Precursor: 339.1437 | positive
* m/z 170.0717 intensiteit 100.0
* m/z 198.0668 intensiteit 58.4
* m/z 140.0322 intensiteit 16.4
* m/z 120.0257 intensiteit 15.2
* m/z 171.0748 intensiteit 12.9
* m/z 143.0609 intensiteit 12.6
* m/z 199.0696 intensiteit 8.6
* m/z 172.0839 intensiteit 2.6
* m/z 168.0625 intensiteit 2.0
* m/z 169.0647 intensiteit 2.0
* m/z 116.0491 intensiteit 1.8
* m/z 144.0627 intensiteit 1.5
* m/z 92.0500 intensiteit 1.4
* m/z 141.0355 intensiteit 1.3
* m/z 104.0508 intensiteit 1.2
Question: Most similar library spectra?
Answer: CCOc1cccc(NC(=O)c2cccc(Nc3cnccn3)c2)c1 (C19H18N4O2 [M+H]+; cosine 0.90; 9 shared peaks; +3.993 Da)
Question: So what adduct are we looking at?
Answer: [M+H]+
Question: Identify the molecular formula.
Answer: C16H17F3N4O
Question: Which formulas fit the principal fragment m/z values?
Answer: 198.0668 C11H8N3O+, 170.0717 C10H8N3+, 143.0609 C9H7N2+, 140.0322 C4H5F3NO+, 120.0257 C4H4F2NO+
Question: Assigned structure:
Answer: CCN(CCC(F)(F)F)C(=O)c1cccc(Nc2cnccn2)c1
Question: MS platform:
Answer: Bruker timsTOF Pro 2
Question: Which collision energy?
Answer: 40 eV
Question: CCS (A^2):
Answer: 176.0
